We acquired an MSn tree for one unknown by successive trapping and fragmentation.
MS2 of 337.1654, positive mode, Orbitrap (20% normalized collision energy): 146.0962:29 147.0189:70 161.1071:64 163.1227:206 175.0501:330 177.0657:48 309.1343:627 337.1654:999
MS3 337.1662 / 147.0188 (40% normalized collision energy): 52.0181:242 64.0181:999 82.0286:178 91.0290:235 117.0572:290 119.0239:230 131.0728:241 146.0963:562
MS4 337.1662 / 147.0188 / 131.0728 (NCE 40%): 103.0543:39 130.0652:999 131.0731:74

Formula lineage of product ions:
C19H21N4O2+, minus C12H18N2 gives C7H3N2O2+
- Anyone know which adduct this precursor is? [M+H]+
- Top-ranked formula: C19H20N4O2
- Please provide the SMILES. CCc1noc2ncc(C(=O)N3CCC(c4ccccn4)CC3)cc12
